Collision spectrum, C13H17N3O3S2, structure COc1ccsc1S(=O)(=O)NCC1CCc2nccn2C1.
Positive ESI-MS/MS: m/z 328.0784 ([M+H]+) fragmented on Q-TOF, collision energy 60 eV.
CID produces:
dominant, 30-100%: 95.0607	121.0765 | intermediate, 5-30%: 81.0453	82.0529	96.0681	101.0059	107.0608	119.0612 | minor, 0-5%: 85.0111	106.0527	135.0921	150.1025
